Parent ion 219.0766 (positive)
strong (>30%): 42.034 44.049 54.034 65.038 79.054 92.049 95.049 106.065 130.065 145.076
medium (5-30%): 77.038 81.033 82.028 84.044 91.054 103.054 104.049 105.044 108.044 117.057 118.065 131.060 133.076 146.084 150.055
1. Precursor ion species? [M+H]+
2. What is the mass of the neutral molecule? 218.0691
3. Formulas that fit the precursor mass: C11H10N2O3 (+0.8 ppm), C9H12F2N2S (+1.8 ppm), C8H14ClF3O (+3.7 ppm), C8H11FN2O4 (-4.4 ppm); 7 CHNOPSFCl formulas within 5 ppm
4. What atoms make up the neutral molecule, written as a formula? C11H10N2O3
5. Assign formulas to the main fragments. 145.076 C9H9N2+, 54.034 C3H4N+, 44.049 C2H6N+
6. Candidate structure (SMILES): CC1=NN(c2ccc(C(=O)O)cc2)C(=O)C1
7. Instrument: Orbitrap ID-X
8. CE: 60% (normalized)
